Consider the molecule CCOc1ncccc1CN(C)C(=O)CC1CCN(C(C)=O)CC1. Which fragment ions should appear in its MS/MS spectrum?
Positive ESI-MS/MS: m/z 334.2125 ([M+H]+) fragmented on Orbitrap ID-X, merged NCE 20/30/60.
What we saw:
80.0490:107[C5H6N+] 99.0913:87 108.0439:460[C6H6NO+] 110.0596:172[C6H8NO+] 126.0910:43[C7H12NO+] 136.0752:999[C8H10NO+] 185.0707:21[C11H9N2O+] 209.1648:50[C12H21N2O+] 224.1216:64
